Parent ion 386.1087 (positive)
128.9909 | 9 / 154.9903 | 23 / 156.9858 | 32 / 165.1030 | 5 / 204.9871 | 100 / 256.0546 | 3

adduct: [M+H]+
candidate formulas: C17H18ClF2N3O3 (+2.5 ppm), C11H18F6N3O3P (+6.3 ppm), C18H13F2N5O3 (+7.2 ppm), C23H16ClN3O (+8.4 ppm); 146 CHNOPSFCl formulas within 10 ppm
formula: C17H18ClF2N3O3
precursor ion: C17H19ClF2N3O3+
smiles: C(F)(F)Oc1ccc(Cl)cc1C(=O)NC(c1nc(C2CC2)no1)C(C)C
instrument: Bruker timsTOF Pro 2
collision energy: 40 eV
ccs: 186.0
